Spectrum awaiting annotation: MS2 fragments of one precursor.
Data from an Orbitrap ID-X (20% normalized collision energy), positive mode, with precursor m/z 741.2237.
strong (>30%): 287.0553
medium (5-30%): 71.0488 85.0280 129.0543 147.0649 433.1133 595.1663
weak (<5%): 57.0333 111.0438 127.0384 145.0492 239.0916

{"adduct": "[M+H]+", "formula": "C33H40O19", "name": "Grosvenorine", "smiles": "CC1OC(Oc2c(-c3ccc(O)cc3)oc3cc(OC4OC(C)C(O)C(O)C4OC4OC(CO)C(O)C(O)C4O)cc(O)c3c2=O)C(O)C(O)C1O", "main_family": "Crassulaceae"}
